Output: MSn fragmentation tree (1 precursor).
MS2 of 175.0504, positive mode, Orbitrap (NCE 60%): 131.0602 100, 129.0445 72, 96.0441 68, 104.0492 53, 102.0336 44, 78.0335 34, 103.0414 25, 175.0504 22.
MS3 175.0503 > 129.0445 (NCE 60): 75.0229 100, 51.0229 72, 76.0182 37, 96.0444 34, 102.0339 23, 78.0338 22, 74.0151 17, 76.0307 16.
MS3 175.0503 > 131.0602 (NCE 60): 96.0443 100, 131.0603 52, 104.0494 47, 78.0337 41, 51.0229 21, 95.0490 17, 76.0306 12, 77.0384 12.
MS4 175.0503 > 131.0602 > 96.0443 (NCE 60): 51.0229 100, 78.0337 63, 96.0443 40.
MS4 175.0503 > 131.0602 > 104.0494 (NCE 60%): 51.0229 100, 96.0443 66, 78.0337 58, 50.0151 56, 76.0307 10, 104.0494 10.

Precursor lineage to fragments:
C9H7N2O2+ -(CH2O2)-> C8H5N2+
C9H7N2O2+ -(CO2)-> C8H7N2+ -(CHN)-> C7H6N+
Adduct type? [M+H]+
Elemental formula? C9H6N2O2
Inferred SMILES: O=C(O)c1ccnc2ccncc12
